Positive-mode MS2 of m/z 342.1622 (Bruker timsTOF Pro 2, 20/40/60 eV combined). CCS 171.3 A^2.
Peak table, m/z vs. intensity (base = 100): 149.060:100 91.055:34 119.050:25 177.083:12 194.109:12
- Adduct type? [M+H]+
- Neutral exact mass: 341.1540
- Neutral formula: C19H20FN3O2
- Give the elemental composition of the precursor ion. C19H21FN3O2+
- 2D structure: CCn1c(CNC(C)c2ccc3c(c2)OCO3)nc2cc(F)ccc21
